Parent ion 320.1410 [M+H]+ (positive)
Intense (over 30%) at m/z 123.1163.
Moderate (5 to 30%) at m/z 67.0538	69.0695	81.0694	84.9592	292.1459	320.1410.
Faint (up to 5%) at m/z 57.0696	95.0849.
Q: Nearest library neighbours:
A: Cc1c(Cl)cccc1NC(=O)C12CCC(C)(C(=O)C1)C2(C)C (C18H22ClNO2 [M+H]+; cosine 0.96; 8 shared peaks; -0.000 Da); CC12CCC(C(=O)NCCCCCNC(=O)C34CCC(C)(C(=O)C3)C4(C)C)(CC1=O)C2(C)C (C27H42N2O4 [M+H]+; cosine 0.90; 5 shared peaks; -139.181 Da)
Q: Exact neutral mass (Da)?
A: 319.1339
Q: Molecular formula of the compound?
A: C18H22ClNO2
Q: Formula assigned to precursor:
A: C18H23ClNO2+
Q: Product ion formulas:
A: 123.1163 C9H15+, 81.0694 C6H9+, 69.0695 C5H9+
Q: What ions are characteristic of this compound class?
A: 57.0696 = butyl cation
Q: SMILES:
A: Cc1ccc(NC(=O)C23CCC(C)(C(=O)C2)C3(C)C)cc1Cl
Q: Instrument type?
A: Orbitrap ID-X
Q: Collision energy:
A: NCE 45%
